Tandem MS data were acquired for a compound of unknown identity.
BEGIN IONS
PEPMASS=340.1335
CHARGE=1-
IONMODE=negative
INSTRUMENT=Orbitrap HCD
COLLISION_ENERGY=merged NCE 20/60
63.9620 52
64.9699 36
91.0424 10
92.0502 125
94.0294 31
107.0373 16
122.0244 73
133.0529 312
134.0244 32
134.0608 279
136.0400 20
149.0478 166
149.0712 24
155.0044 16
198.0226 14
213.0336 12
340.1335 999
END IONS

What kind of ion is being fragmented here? [M-H]-
Neutral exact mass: 341.1409
Ion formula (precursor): C15H22N3O4S-
Fragment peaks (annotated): 134.0608 C8H8NO-, 133.0529 C8H7NO-, 92.0502 C6H6N-
Identify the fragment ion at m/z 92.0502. C6H6N-
Neutral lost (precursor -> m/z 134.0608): C7H14N2O3S
Predicted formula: C15H23N3O4S
Compute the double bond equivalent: 6
What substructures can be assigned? amide; tertiary amine; sulfonamide; benzene ring; morpholine
SMILES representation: CC(=O)Nc1ccc(S(=O)(=O)NCCCN2CCOCC2)cc1
